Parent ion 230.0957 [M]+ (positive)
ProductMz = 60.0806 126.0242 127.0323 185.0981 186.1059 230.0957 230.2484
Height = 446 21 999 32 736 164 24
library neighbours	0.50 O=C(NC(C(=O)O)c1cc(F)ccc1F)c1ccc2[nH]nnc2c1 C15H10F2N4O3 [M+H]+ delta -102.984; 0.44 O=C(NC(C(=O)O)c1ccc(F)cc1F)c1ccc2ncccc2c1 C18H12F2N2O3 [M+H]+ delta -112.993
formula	C9H16N3O2S+
class	Carboxylic acids and derivatives / Amino acids, peptides, and analogues
smiles	C[N+](C)(C)C(Cc1c[nH]c(=S)[nH]1)C(=O)O
name	trimethyl-[(2S)-1-oxidanyl-1-oxidanylidene-3-(2-sulfanylidene-1,3-dihydroimidazol-4-yl)propan-2-yl]azanium
reported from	Caenorhabditis elegans
instrument	Orbitrap ID-X
collision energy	NCE 20%
